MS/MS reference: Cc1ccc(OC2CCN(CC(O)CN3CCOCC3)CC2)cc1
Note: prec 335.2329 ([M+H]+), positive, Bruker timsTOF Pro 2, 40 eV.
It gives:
strong (>30%): 248.1653 [C15H22NO2+] 204.1390 [C13H18NO+] 144.1026 [C7H14NO2+] 100.0763 [C5H10NO+]
medium (5-30%): 141.1154 [C8H15NO+] 140.1075 [C8H14NO+] 97.0890 [C6H11N+]
weak (<5%): 161.0969 [C11H13O+]
CCS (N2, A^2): 185.9
